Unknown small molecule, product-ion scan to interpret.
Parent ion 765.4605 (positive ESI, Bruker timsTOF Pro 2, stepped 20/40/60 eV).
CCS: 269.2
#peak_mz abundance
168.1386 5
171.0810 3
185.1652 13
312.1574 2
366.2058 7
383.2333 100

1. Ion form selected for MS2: [2M+H]+
2. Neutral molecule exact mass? 382.2256
3. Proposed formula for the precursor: C46H61N4O6+
4. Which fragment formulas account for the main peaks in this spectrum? 383.2333 C23H31N2O3+, 366.2058 C23H28NO3+, 185.1652 C10H21N2O+, 171.0810 C12H11O+, 168.1386 C10H18NO+
5. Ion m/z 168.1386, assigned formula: C10H18NO+
6. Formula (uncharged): C23H30N2O3
7. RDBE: 10
8. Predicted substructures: amide; methoxy; primary amine; benzene ring; piperidine
9. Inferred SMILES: COc1ccc2cccc(CC(=O)N3CCC(C4CC(N)CCO4)CC3)c2c1
